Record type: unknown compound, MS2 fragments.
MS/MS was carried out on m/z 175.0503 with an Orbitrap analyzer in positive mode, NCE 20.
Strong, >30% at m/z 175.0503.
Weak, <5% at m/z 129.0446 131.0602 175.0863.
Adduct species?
[M+H]+
Neutral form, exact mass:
174.0429
Formula, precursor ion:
C9H7N2O2+
Identify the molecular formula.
C9H6N2O2
State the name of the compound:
1,5-Naphthyridine-3-carboxylic acid
Enter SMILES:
O=C(O)c1cnc2cccnc2c1
